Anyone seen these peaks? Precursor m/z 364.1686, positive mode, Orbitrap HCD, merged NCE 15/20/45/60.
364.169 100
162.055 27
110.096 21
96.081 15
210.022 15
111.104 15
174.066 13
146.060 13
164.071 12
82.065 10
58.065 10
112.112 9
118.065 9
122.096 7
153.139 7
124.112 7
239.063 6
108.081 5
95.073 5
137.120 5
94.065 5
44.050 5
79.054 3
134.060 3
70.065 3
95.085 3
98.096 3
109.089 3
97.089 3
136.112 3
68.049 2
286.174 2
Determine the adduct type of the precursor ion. [M+H]+. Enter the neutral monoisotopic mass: 363.1617. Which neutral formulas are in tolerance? C16H27FNO5P (+0.6 ppm), C18H25N3O3S (-0.9 ppm), C12H28Cl2FN5O2 (+2.5 ppm), C14H28ClF2NO5 (-3.0 ppm), C11H22FN9O2S (+3.3 ppm); 34 CHNOPSFCl formulas within 5 ppm. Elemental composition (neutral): C18H25N3O3S. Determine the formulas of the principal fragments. 210.022 C9H8NO3S+; 146.060 C9H8NO+; 112.112 C7H14N+; 111.104 C7H13N+; 110.096 C7H12N+; 96.081 C6H10N+; 82.065 C5H8N+; 58.065 C3H8N+. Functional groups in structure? lactam; tertiary amine; sulfonamide; benzene ring; piperidine; pyrrolidine. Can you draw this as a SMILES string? CN1CCCC2(CCN(S(=O)(=O)c3ccc4c(c3)CCC(=O)N4)C2)C1.
